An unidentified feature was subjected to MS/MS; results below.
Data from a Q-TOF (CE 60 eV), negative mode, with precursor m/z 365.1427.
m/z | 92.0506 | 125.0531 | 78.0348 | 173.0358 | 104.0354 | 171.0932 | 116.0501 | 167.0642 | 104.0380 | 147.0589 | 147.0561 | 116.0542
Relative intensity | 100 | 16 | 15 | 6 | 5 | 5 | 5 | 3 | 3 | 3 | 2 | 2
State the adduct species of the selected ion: [M-H]-. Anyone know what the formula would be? C20H19FN4O2. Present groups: amide; benzene ring; pyrazole; aryl fluoride. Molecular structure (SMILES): CCc1c(C(=O)Nc2ccc(F)c(NC(C)=O)c2)cnn1-c1ccccc1.
